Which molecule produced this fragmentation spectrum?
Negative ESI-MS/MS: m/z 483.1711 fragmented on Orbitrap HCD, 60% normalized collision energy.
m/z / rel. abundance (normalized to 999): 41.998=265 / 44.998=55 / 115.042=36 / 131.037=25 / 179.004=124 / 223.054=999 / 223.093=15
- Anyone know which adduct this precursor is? [M+HCOO]-
- Elemental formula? C23H26N4O3S
- SMILES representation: CCn1c(C(=O)NCCc2c[nH]c3ccccc23)cc2cc(S(=O)(=O)N(C)C)ccc21
- Name: 5-(DIMETHYLSULFAMOYL)-1-ETHYL-N-[2-(1H-INDOL-3-YL)ETHYL]-1H-INDOLE-2-CARBOXAMIDE
